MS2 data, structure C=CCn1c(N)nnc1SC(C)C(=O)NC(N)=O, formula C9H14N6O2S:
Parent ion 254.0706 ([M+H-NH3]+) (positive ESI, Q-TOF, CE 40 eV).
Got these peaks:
strong (>30%): 123.0674 [C5H7N4+] 141.0238 [C4H5N4S+]
medium (5-30%): 98.0593 99.0016 [C3H3N2S+] 111.0675 116.0165 [C4H6NOS+] 117.0233 [C2H5N4S+] 155.0384 [C5H7N4S+] 183.0714 [C7H11N4S+]
weak (<5%): 81.0451 100.0096 [C3H4N2S+] 113.0182 129.0237 [C3H5N4S+] 143.0205 156.0476
Ion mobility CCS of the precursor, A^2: 150.7
